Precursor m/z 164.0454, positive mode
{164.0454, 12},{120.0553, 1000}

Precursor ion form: [M+H]+. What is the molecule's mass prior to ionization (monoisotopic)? 163.0382. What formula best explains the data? C7H5N3O2. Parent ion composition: C7H6N3O2+. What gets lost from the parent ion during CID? CO2 (carbon dioxide) to 120.0553. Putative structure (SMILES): O=C(O)c1nccn2ccnc12. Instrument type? Orbitrap ID-X. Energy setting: NCE 20.
